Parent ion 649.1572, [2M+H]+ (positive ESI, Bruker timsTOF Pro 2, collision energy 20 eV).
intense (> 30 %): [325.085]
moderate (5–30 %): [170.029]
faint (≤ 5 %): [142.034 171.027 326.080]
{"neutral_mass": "324.0755", "formula": "C12H15F3N2O3S", "groups": "amide; alcohol; pyrrolidine; thiazole; trifluoromethyl", "smiles": "Cc1sc(=O)n(CC(=O)N2CCC(O)(C(F)(F)F)C2)c1C", "name": "3-{2-[3-hydroxy-3-(trifluoromethyl)pyrrolidin-1-yl]-2-oxoethyl}-4,5-dimethyl-2,3-dihydro-1,3-thiazol-2-one"}
